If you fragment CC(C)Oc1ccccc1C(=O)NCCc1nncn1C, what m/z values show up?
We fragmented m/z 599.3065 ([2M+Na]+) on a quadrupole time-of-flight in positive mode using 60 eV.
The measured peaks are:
s (> 30 %):
149.0797
m (5–30 %):
119.0480	175.0614
